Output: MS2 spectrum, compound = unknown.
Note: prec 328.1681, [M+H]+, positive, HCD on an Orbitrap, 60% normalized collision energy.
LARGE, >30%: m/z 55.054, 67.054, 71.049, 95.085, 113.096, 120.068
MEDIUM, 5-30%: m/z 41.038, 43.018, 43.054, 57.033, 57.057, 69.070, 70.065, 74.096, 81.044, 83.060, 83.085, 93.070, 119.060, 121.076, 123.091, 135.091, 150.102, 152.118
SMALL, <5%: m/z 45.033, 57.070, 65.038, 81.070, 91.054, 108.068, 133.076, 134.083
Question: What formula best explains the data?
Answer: C15H25N3O3S
Question: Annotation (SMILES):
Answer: O=S(=O)(CCC1CCCOC1)N1CCCC(c2ccn[nH]2)C1
